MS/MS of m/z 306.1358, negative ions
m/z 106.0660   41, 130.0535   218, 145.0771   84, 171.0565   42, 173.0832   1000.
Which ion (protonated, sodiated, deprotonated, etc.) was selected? [M-H]-
Write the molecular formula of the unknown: C17H17N5O
Suggested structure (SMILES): Cc1cn(-c2ccc(NC(=O)Nc3ccccc3C)cc2)nn1
Best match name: DDX3-IN-1
Which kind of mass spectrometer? Orbitrap ID-X
CE: NCE 20%
